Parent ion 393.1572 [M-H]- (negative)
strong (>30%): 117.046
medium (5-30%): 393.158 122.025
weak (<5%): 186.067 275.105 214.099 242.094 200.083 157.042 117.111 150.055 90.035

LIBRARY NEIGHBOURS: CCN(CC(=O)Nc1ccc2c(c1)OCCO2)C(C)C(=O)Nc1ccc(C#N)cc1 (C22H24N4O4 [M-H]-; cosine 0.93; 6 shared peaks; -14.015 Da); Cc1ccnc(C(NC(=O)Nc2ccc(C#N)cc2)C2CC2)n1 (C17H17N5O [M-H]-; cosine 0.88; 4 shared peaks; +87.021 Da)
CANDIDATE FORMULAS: C18H31FO4S2 (-0.8 ppm), C21H22N4O4 (+0.9 ppm), C15H30ClF3N2O2S (-6.1 ppm), C16H28F2N4OS2 (-7.1 ppm); 118 CHNOPSFCl formulas within 10 ppm
FORMULA: C21H22N4O4
GROUPS: amide, tertiary amine, nitrile, benzene ring
SMILES: CCN(CC(=O)Nc1cccc(C#N)c1)CC(=O)Nc1ccc2c(c1)OCCO2
INSTRUMENT: Bruker timsTOF Pro 2
COLLISION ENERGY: 20/40/60 eV combined
CCS: 200.9
